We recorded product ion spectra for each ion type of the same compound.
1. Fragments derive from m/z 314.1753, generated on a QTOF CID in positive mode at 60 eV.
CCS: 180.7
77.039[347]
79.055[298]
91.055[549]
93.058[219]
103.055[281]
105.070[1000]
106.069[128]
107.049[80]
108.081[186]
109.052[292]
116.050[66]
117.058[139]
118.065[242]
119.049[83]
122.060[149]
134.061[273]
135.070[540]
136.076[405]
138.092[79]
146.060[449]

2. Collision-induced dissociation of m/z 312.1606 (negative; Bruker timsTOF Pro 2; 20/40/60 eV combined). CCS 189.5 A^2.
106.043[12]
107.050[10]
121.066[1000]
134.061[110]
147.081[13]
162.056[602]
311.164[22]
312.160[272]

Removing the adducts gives 313.1680 from 314.1753 as [M+H]+; 313.1679 from 312.1606 as [M-H]-.
Formula	C19H23NO3
Fragments	from the [M+H]+ precursor, 146.060 C9H8NO+, 136.076 C8H10NO+, 135.070 C8H9NO+, 105.070 C8H9+, 91.055 C7H7+
Smiles	CCc1cc(O)ccc1NC(=O)CCOc1ccc(C)cc1C
